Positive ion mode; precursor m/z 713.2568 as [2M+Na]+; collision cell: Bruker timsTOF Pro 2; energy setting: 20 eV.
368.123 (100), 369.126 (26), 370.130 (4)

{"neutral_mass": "345.1338", "formula": "C18H15N7O", "fragments": "368.123 C18H15N7NaO+"}
